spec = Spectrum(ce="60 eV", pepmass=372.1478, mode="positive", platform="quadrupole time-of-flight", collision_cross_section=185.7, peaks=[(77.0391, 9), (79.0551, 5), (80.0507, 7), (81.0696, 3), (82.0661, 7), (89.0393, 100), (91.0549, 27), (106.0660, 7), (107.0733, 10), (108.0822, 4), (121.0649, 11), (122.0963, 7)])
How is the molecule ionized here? [M+H]+
Monoisotopic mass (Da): 371.1403
Identify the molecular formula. C17H25NO6S
Structure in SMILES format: COCc1cccc(S(=O)(=O)N2CCC(O)(C(C)(C)C(=O)O)CC2)c1
